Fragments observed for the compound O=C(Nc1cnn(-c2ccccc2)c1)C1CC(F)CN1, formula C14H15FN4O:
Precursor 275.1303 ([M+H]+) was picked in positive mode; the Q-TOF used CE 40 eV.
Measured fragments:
68.050 (24), 88.056 (100), 104.050 (3), 106.066 (17), 116.050 (8), 133.076 (14), 143.061 (11), 160.087 (24)
